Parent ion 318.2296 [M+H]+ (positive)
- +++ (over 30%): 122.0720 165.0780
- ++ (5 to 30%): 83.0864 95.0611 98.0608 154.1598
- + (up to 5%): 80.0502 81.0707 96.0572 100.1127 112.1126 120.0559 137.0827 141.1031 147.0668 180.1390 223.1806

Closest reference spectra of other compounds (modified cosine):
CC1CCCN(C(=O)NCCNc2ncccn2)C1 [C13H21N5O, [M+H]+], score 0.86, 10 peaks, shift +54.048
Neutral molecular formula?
C17H27N5O
Write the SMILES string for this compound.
O=C(NCCNc1ncccn1)N(CC1CC1)C1CCCCC1
Chemical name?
1-cyclohexyl-1-(cyclopropylmethyl)-3-{2-[(pyrimidin-2-yl)amino]ethyl}urea
MS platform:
Bruker timsTOF Pro 2
CE:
40 eV
Collision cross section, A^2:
181.0
